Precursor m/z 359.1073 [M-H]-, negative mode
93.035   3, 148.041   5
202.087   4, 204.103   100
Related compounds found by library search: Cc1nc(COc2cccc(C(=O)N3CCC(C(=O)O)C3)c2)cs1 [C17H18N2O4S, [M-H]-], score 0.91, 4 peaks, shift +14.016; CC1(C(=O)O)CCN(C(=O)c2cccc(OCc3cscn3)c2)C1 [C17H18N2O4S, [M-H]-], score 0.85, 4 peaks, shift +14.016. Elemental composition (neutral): C18H20N2O4S. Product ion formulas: 204.103 C12H14NO2-; 202.087 C12H12NO2-; 148.041 C8H6NO2-. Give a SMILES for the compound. Cc1nc(COc2cccc(C(=O)N3CCCC(C(=O)O)C3)c2)cs1. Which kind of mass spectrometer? Bruker timsTOF Pro 2. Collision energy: 40 eV. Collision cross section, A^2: 185.1.
